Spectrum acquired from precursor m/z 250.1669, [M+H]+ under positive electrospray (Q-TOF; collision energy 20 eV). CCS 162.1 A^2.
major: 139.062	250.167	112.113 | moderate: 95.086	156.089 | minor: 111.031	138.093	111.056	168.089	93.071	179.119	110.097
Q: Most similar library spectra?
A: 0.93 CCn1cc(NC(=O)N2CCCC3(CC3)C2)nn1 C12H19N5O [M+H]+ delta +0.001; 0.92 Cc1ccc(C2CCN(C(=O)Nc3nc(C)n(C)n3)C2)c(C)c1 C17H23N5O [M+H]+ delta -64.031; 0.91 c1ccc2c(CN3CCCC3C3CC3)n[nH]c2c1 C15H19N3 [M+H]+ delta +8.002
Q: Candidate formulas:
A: C9H20FN5O2 (-1.9 ppm), C12H19N5O (+2.7 ppm), C10H24N3O2P (-4.0 ppm), C11H23NO5 (+8.0 ppm); 6 CHNOPSFCl formulas within 10 ppm
Q: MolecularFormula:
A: C12H19N5O
Q: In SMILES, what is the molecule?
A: n1(CC)cc(NC(=O)N2CC3(CCCC3)C2)nn1
